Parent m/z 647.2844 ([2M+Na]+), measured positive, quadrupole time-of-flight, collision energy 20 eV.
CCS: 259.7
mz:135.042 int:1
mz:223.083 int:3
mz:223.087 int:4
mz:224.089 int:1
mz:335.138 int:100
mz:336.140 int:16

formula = C18H20N2O3
fragments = 335.138 C18H20N2NaO3+, 223.087 C14H11N2O+
smiles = CC(NC(=O)c1ccc(Cn2cccc2)cc1)(C(=O)O)C1CC1
name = 2-cyclopropyl-2-({4-[(1H-pyrrol-1-yl)methyl]phenyl}formamido)propanoic acid
